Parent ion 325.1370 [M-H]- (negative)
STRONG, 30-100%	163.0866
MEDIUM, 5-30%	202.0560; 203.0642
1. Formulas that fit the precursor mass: C14H22F4N2S (+0.9 ppm), C19H22N2OS (-3.1 ppm), C14H25F2O4P (-4.8 ppm); 23 CHNOPSFCl formulas within 5 ppm
2. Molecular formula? C19H22N2OS
3. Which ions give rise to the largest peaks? 203.0642 C11H11N2S-, 202.0560 C11H10N2S-
4. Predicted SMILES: CCc1ccc(-c2csc(NC(=O)C3CC4CCC3C4)n2)cc1
5. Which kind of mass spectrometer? Orbitrap ID-X
6. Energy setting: 60% (normalized)
